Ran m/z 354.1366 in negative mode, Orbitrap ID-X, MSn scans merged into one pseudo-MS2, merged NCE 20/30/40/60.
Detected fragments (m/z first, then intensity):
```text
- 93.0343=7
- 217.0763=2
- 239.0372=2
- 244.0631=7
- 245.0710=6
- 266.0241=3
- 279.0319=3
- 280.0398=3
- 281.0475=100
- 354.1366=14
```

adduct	[M-H]-
formula	C20H22ClN3O
name	amodiaquine
smiles	CCN(CC)Cc1cc(Nc2ccnc3cc(Cl)ccc23)ccc1O
